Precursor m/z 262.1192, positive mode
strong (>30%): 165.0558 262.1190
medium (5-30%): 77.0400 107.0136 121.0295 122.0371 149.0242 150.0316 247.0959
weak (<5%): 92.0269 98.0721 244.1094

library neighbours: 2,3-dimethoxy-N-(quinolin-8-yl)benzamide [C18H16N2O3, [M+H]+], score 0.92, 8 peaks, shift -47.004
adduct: [M+H]+
formula: C13H15N3O3
fragments: 165.0558 C9H9O3+, 122.0371 C5H4N3O+, 121.0295 C7H5O2+
groups: amide; methoxy; benzene ring; pyrazole
smiles: COc1cccc(C(=O)Nc2cnn(C)c2)c1OC
instrument: Bruker timsTOF Pro 2
collision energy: 20/40/60 eV combined
ccs: 163.5
